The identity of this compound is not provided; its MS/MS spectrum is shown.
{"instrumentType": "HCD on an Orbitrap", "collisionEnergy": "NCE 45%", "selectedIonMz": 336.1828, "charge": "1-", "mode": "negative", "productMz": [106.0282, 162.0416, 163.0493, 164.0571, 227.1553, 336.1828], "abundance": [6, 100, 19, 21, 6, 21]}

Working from [M-H]-: M = 336.1828 + 1.0073 = 337.1901 Da.
A 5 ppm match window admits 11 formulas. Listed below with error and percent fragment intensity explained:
C19H23N5O -0.5 ppm, 100%
C11H25ClFN9 -1.4 ppm, 96%
C16H24FN5O2 -3.9 ppm, 100%
Equal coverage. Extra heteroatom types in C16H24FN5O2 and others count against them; C19H23N5O stands (-0.5 ppm, RDBE 11).
Interpretation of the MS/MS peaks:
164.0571 C6H6N5O-, loss of C13H16
163.0493 C6H5N5O-, loss of C13H17
162.0416 C6H4N5O-, loss of C13H18
106.0282 C4H2N4-, loss of C15H20NO
Substructure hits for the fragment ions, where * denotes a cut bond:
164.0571 *CNc1nc2[nH]ncc2c(=O)[nH]1
163.0493 *CNc1nc2[nH]ncc2c(=O)[nH]1
162.0416 *CNc1nc2[nH]ncc2c(=O)[nH]1
Annotation: Cc1ccc(C2(CNc3nc4[nH]ncc4c(=O)[nH]3)CCCC2)c(C)c1, C19H23N5O
